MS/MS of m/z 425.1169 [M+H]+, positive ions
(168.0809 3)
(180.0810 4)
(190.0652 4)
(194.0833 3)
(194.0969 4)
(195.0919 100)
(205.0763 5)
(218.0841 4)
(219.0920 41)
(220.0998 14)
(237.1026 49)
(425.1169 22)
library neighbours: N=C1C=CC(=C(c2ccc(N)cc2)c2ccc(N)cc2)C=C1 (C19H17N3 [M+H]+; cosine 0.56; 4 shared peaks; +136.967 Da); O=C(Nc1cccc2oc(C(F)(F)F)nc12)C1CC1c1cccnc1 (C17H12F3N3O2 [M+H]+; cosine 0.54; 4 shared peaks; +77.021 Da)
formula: C22H20N2O5S
fragments: 237.1026 C15H13N2O+; 219.0920 C15H11N2+; 205.0763 C14H9N2+; 195.0919 C13H11N2+; 180.0810 C13H10N+; 168.0809 C12H10N+
class: Benzenoids > Benzene and substituted derivatives > Sulfanilides
groups: amide, methoxy, sulfonamide, benzene ring, pyridine
smiles: COc1ccc(S(=O)(=O)N(C(C)=O)c2ccccc2C=Cc2cc[n+]([O-])cc2)cc1
instrument: Orbitrap ID-X, MSn scans merged into one pseudo-MS2
collision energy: NCE 15/20/40/60 merged
